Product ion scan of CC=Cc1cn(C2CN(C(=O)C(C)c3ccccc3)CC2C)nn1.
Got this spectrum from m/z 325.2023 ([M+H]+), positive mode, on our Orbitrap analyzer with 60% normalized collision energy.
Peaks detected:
42.0337 3
55.0539 4
57.0696 3
67.0539 4
79.0539 4
82.0648 2
84.0804 100
105.0695 52
108.0804 3
110.0709 6
136.0753 6
173.1071 2
